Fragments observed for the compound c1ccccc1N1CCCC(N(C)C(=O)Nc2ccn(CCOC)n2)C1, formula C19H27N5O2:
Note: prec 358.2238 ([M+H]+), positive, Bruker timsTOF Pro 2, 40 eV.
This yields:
strong (above 30% of base peak):
136.051 [C6H6N3O+] / 160.113 [C11H14N+] / 168.078 [C7H10N3O2+]
medium (5-30%):
132.082 [C9H10N+] / 158.097 [C11H12N+]
weak (below 5%):
104.050 [C7H6N+]
Ion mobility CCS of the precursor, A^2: 191.5
